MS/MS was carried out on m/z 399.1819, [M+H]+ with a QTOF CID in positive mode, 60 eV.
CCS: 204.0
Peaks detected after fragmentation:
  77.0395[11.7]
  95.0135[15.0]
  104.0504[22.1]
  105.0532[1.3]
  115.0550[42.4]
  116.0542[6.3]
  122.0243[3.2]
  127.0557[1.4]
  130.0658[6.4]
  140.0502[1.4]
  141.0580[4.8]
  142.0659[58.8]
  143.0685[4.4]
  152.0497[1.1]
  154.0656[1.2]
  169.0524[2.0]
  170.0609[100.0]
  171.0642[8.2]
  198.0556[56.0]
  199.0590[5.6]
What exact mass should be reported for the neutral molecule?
398.1743
Elemental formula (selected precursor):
C24H23N4O2+
Label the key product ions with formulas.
198.0556 C12H8NO2+; 170.0609 C11H8NO+; 142.0659 C10H8N+
What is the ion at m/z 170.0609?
C11H8NO+
What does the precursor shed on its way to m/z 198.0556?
C12H15N3
Substructure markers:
77.0395 = phenyl
What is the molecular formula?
C24H22N4O2
Unsaturation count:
16
Which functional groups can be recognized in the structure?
amide; benzene ring; pyridine; piperidine; imidazole
Name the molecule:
2-[1-(6-phenoxypyridine-3-carbonyl)piperidin-4-yl]-1H-1,3-benzodiazole
Structure, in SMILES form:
O=C(c1ccc(Oc2ccccc2)nc1)N1CCC(c2nc3ccccc3[nH]2)CC1
